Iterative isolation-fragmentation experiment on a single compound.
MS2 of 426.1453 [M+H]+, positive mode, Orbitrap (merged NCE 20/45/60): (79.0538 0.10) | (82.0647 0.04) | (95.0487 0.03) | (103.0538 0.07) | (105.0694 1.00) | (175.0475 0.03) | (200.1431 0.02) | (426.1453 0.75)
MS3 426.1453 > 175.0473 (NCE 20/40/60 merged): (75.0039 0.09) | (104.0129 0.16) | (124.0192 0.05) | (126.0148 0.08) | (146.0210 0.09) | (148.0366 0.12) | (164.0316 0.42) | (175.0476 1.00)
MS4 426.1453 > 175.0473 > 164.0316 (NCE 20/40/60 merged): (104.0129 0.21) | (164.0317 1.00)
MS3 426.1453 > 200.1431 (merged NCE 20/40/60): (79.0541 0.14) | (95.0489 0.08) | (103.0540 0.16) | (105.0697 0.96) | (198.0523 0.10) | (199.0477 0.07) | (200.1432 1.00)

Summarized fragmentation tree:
C20H23F3N3O2S+ -(C13H17NO2S)-> C7H6F3N2+
formula	C20H22F3N3O2S
smiles	O=S(=O)(CCc1ccccc1)N1CCC2CN(c3ccc(C(F)(F)F)cn3)CC21
